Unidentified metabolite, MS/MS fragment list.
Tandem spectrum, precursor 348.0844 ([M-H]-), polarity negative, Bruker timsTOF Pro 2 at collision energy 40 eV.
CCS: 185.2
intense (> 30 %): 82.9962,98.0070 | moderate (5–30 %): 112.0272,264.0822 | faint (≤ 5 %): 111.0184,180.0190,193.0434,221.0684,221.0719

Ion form [M-H]-; neutral M computed as 348.0844 + 1.0073 = 349.0917.
Searched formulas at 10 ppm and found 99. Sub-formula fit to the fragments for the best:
C12H15F3N5O2P +0.4 ppm, 100%
C16H19N3O2S2 -0.6 ppm, 100%
C8H12F5N7O3 -1.4 ppm, 100%
C11H11F4N7O2 +1.8 ppm, 100%
Tie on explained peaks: C16H19N3O2S2 vs C8H12F5N7O3. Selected C16H19N3O2S2 at -0.6 ppm, RDBE 9.
What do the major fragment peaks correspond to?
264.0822 C12H14N3O2S-, loss of C4H4S
98.0070 C4H4NS-, loss of C12H14N2O2S
82.9962 C4H3S-, loss of C12H15N3O2S
Annotated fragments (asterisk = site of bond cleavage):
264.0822 *C(=O)NC(C)C(=O)NC(c1nc(C)cs1)C1CC1
98.0070 *c1nc(C)cs1
82.9962 *c1cccs1
Solution: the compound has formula C16H19N3O2S2 and SMILES N(C(=O)c1cccs1)C(C)C(=O)NC(c1nc(C)cs1)C1CC1.
